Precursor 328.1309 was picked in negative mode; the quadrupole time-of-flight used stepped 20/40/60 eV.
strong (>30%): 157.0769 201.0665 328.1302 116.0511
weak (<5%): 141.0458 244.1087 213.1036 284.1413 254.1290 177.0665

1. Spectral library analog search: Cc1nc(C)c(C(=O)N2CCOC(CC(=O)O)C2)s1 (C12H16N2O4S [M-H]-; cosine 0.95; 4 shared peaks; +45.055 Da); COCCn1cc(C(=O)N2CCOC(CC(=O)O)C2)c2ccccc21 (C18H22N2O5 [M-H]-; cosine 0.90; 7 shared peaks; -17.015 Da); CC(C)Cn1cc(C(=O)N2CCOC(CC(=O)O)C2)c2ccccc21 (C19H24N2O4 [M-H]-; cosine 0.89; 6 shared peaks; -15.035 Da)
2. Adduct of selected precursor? [M-H]-
3. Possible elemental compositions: C14H20FN3O5 (-1.6 ppm), C17H19N3O4 (+1.9 ppm), C10H16FN9O3 (+6.6 ppm), C17H22ClF2NO (+7.2 ppm), C14H29ClFNS2 (-9.8 ppm); 46 CHNOPSFCl formulas within 10 ppm
4. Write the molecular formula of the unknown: C17H19N3O4
5. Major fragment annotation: 244.1087 C13H14N3O2-; 157.0769 C10H9N2-; 141.0458 C9H5N2-
6. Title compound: 2-[4-(3-methyl-1-phenyl-1H-pyrazole-4-carbonyl)morpholin-2-yl]acetic acid
7. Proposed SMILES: Cc1nn(-c2ccccc2)cc1C(=O)N1CCOC(CC(=O)O)C1
